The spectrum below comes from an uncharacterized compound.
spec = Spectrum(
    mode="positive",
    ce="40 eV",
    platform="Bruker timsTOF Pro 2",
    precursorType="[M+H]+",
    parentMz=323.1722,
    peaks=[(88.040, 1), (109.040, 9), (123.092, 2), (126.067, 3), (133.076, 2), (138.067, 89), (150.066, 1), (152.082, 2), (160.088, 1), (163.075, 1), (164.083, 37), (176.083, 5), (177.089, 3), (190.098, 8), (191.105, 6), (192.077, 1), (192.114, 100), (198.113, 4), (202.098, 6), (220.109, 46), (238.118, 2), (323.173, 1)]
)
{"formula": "C15H22N4O4", "smiles": "COc1ccnc(N2CCC(C(=O)N(C)CCC(=O)O)CC2)n1", "name": "3-{1-[1-(4-methoxypyrimidin-2-yl)piperidin-4-yl]-N-methylformamido}propanoic acid"}
